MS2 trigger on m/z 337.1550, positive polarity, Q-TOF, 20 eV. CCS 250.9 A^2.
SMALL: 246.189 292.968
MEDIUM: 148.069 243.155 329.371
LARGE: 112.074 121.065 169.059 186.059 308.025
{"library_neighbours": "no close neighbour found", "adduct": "[M+H]+", "formula": "C20H20N2O3", "fragments": "121.065 C8H9O+", "diagnostic_ions": "121.065 = methoxybenzyl", "smiles": "c1cn(CC(=O)N(C)Cc2ccc(OC)cc2)c(=O)c2ccccc12"}
